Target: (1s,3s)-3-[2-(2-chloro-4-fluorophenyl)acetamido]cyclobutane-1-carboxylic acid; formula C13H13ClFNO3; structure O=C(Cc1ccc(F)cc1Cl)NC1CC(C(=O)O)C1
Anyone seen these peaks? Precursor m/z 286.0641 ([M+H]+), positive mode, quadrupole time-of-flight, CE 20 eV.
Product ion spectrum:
98.061 999 C5H8NO+
99.044 42 C5H7O2+
116.071 69 C5H10NO2+
143.007 221 C7H5ClF+
268.054 517 C13H12ClFNO2+
286.064 212 C13H14ClFNO3+
